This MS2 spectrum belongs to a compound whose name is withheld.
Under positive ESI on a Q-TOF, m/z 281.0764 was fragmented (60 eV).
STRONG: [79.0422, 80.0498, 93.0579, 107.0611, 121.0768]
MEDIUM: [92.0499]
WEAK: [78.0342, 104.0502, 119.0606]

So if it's [M+H]+, the molecule itself is 281.0764 - 1.0073 = 280.0691 Da.
formula_candidates=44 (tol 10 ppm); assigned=C13H13FN2O2S; error=+3.4 ppm; rdbe=8
Annotated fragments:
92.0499 C6H6N+, loss of C7H8FNO2S
80.0498 C5H6N+, loss of C8H8FNO2S
79.0422 C5H5N+, loss of C8H9FNO2S
78.0342 C5H4N+, loss of C8H10FNO2S
Matched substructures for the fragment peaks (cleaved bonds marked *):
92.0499 *Cc1cccnc1
80.0498 *c1cccnc1
79.0422 *c1cccnc1
78.0342 *c1cccnc1
Output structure CN(Cc1cccnc1)S(=O)(=O)c1ccc(F)cc1, formula C13H13FN2O2S.
